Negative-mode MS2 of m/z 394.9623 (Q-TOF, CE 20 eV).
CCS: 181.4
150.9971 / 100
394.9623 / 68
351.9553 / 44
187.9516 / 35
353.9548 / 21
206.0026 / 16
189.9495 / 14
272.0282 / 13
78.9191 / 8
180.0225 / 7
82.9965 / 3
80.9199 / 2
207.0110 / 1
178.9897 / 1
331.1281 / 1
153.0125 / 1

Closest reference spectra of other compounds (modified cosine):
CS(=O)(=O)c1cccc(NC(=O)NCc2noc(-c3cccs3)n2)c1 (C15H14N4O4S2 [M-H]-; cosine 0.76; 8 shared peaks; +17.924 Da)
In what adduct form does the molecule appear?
[M-H]-
Monoisotopic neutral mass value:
395.9692
Molecular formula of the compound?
C14H10BrFN4O2S
Class-specific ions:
78.9191 = bromide
RDBE:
11
What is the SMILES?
O=C(NCc1noc(-c2cccs2)n1)Nc1ccc(F)cc1Br
